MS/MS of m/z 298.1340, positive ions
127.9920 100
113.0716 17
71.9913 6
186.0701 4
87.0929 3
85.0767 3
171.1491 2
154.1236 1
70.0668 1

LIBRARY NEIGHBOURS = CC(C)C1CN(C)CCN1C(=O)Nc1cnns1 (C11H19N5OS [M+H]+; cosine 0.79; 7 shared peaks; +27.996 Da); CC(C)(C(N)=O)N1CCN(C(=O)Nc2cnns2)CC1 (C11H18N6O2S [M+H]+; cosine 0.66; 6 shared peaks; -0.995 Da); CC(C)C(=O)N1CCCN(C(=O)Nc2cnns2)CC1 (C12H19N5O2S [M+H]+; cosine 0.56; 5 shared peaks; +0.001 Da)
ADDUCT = [M+H]+
FORMULA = C12H19N5O2S
PRECURSOR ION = C12H20N5O2S+
SMILES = CC(C)(C)C(=O)N1CCN(C(=O)Nc2cnns2)CC1
INSTRUMENT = Bruker timsTOF Pro 2
COLLISION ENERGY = 40 eV
CCS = 166.9
